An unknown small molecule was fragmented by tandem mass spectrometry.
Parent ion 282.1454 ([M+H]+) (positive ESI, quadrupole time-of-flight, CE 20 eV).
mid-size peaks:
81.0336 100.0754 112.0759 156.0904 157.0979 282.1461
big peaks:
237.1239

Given [M+H]+, one obtains M = 282.1454 - 1.0073 = 281.1381 Da.
Candidate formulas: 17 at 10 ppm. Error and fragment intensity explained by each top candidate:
C13H19N3O4 +2.0 ppm, 100%
C10H20FN3O5 -2.0 ppm, 94%
C8H20ClN7O2 +5.1 ppm, 94%
C13H19N3O4 explains the most fragment signal, so it is taken as the formula (+2.0 ppm, 6 rings plus double bonds).
Explained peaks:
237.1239 C12H17N2O3+, loss of formamide (or NH3 + CO) (CH3NO)
157.0979 C7H13N2O2+, loss of C6H7NO2
156.0904 C7H12N2O2+, loss of C6H8NO2
112.0759 C6H10NO+, loss of C7H10N2O3
100.0754 C5H10NO+, loss of C8H10N2O3; methylene-morpholinium
81.0336 C5H5O+, loss of C8H15N3O3
Bond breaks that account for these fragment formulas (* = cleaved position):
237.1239 *C1C(C)OCCN1CC(=O)NCc1ccco1
157.0979 *CN1CCOC(C)C1C(N)=O
156.0904 *CN1CCOC(C)C1C(N)=O
112.0759 *CN1CCOC(C)C1*
Candidate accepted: CC1OCCN(CC(=O)NCc2ccco2)C1C(N)=O, C13H19N3O4.
